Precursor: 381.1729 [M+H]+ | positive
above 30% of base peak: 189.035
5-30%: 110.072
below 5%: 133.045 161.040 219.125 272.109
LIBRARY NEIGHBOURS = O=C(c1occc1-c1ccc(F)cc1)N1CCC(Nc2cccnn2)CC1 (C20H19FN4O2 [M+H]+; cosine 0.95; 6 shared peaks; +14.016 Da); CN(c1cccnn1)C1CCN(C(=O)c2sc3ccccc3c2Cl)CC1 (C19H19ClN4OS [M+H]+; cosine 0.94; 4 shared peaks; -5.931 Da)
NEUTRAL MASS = 380.1649
FORMULA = C21H21FN4O2
FRAGMENTS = 189.035 C11H6FO2+; 133.045 C9H6F+; 110.072 C5H8N3+
RDBE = 13
SMILES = CN(c1cccnn1)C1CCN(C(=O)c2occc2-c2ccc(F)cc2)CC1
INSTRUMENT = Bruker timsTOF Pro 2
COLLISION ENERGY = 40 eV
CCS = 181.6
